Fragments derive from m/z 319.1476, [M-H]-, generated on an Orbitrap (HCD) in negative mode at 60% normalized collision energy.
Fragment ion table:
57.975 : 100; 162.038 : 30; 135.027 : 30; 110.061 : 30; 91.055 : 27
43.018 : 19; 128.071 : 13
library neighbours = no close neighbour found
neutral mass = 320.1558
formula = C17H24N2O2S
smiles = CCOC(=O)C1CCN(C(=S)NCCc2ccccc2)CC1
